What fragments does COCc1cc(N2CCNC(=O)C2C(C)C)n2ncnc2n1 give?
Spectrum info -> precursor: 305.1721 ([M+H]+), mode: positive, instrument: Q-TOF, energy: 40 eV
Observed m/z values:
126.092 999 C7H12NO+
180.089 550 C7H10N5O+
83.050 485 C5H7O+
148.062 329 C6H6N5+
249.110 245 C10H13N6O2+
206.105 213 C9H12N5O+
123.056 211 C6H7N2O+
217.084 135 C9H9N6O+
174.078 131 C8H8N5+
121.052 129 C5H5N4+
95.036 125
139.087 92 C7H11N2O+
CCS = 172.7
